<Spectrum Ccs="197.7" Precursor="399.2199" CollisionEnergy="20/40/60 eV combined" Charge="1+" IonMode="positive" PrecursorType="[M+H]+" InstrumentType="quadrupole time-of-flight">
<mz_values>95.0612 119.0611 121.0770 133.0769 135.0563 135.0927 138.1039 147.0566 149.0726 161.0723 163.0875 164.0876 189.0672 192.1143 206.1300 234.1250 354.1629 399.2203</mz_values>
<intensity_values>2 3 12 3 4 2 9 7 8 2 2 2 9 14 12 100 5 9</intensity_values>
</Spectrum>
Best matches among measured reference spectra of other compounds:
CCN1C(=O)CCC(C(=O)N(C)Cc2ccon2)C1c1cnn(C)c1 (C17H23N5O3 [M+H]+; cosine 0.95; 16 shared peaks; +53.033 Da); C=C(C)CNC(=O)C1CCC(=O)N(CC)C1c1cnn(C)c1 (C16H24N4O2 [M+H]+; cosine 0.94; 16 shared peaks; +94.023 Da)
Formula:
C22H27FN4O2
Substructures:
amide, lactam, benzene ring, pyrazole, aryl fluoride
Any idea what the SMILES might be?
CCN1C(=O)CCC(C(=O)N2CCc3cc(F)cc(C)c3C2)C1c1cnn(C)c1
